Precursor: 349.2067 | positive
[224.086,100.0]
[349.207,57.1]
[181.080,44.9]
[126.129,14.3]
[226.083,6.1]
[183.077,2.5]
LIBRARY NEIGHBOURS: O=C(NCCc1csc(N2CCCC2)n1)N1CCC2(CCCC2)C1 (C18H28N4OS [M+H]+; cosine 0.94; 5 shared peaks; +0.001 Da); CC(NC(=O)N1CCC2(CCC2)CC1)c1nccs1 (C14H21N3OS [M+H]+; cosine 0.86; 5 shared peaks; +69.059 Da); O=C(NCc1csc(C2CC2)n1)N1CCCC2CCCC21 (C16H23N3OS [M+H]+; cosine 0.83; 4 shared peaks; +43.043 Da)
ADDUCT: [M+H]+
CANDIDATE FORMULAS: C23H25FN2 (-2.2 ppm), C18H34ClO2P (+2.7 ppm), C18H28N4OS (+3.0 ppm), C15H32N4OS2 (-6.7 ppm); 30 CHNOPSFCl formulas within 10 ppm
FORMULA: C18H28N4OS
SMILES: O=C(NCCc1csc(N2CCCC2)n1)N1CCC2CCCCC21
INSTRUMENT: Bruker timsTOF Pro 2
COLLISION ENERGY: 20 eV
CCS: 186.8
